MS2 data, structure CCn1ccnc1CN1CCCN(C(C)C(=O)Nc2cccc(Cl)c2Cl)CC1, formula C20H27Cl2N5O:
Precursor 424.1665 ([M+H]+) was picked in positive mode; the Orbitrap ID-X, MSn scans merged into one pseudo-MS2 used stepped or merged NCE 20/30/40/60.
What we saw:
| m/z | rel. int. | ion |
|---|---|---|
| 54.034 | 15 | C3H4N+ |
| 58.065 | 9 | C3H8N+ |
| 70.065 | 18 | C4H8N+ |
| 81.045 | 28 | C4H5N2+ |
| 82.065 | 8 | C5H8N+ |
| 84.081 | 9 | C5H10N+ |
| 109.076 | 100 | C6H9N2+ |
| 112.099 | 35 | C6H12N2+ |
| 235.192 | 8 | C13H23N4+ |
| 254.013 | 17 | C12H10Cl2NO+ |
| 328.098 | 33 | C15H20Cl2N3O+ |
| 424.166 | 37 | C20H28Cl2N5O+ |
